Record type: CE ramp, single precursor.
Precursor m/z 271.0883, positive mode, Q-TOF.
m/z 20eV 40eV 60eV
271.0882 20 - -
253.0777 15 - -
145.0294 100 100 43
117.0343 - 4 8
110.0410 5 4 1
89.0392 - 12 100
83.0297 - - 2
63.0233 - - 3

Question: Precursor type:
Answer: [M+H]+
Question: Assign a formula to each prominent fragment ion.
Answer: 253.0777 C15H10FN2O+, 145.0294 C9H5O2+
Question: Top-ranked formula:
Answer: C15H11FN2O2
Question: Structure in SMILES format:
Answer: O=C(NCc1ncccc1F)c1coc2ccccc12
